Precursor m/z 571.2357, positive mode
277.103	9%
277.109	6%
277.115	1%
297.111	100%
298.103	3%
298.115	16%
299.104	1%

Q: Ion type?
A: [2M+Na]+
Q: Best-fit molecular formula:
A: C14H15FN4O
Q: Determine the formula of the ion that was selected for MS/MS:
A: C28H30F2N8NaO2+
Q: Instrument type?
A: Bruker timsTOF Pro 2
Q: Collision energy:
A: 40 eV
Q: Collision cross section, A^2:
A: 245.3
